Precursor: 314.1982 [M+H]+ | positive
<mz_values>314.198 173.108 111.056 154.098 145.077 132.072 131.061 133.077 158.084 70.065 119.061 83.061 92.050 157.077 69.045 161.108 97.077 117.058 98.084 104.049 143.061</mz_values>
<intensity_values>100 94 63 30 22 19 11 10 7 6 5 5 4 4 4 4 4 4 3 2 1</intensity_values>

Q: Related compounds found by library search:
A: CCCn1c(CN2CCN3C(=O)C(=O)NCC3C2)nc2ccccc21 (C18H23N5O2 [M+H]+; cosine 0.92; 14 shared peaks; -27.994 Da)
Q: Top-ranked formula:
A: C17H23N5O
Q: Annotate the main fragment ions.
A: 173.108 C11H13N2+, 158.084 C10H10N2+, 154.098 C7H12N3O+, 145.077 C9H9N2+, 133.077 C8H9N2+, 131.061 C8H7N2+, 111.056 C5H7N2O+, 70.065 C4H8N+
Q: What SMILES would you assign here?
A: CCCn1c(CN2CCN3C(=O)NCC3C2)nc2ccccc21
Q: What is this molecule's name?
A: 7-[(1-propyl-1H-1,3-benzodiazol-2-yl)methyl]-octahydroimidazo[1,5-a]pyrazin-3-one
Q: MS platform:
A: Bruker timsTOF Pro 2
Q: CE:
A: 20/40/60 eV combined
Q: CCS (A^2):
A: 172.1
